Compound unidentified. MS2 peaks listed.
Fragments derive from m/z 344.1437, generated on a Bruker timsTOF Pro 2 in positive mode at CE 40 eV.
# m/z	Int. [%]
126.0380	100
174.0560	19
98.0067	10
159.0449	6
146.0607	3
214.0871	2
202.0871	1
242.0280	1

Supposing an [M+H]+ ion, M works out to 344.1437 - 1.0073 = 343.1364 Da.
A 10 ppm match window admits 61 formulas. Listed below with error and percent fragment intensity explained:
C11H21N9S2 +0.8 ppm, 100%
C18H21N3O2S +2.8 ppm, 100%
C10H17N9O5 +3.4 ppm, 100%
C13H22ClN7S +5.3 ppm, 100%
C15H19F2N3O4 +6.0 ppm, 100%
In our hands C18H21N3O2S and C11H21N9S2 covered the product ions equally; we went with C18H21N3O2S (+2.8 ppm, RDBE 10).
Explaining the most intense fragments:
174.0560 C10H8NO2+, loss of C8H14N2S
159.0449 C10H7O2+, loss of C8H15N3S
126.0380 C6H8NS+, loss of C12H14N2O2
98.0067 C4H4NS+, loss of C14H18N2O2
Matched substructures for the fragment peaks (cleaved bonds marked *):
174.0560 *Cc1c(C(=O)N*)oc2ccccc12
159.0449 *Cc1c(C(*)=O)oc2ccccc12
126.0380 *C(CC)c1nccs1
98.0067 *C(*)c1nccs1
Assigned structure c12ccccc1c(CN(C)C)c(C(=O)NC(CC)c1nccs1)o2; molecular formula C18H21N3O2S.
